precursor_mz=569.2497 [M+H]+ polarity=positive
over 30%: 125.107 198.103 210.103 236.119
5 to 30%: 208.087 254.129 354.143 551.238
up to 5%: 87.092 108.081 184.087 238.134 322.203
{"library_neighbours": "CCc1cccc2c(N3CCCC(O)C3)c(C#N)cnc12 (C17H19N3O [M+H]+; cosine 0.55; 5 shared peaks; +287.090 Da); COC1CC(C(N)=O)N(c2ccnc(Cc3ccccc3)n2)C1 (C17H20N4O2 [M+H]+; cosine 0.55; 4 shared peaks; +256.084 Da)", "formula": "C29H31F3N6O3", "precursor_ion": "C29H32F3N6O3+", "neutral_losses": "H2O (water) to 551.238", "rdbe": "16", "groups": "amide, alcohol, secondary amine, benzene ring, pyridine, pyrrolidine, pyrimidine", "smiles": "O=C(NCC(=O)N1CCC(NC2CCC(O)(c3ccc(-c4ncccn4)cn3)CC2)C1)c1cccc(C(F)(F)F)c1", "instrument": "Orbitrap ID-X", "collision_energy": "30% (normalized)"}
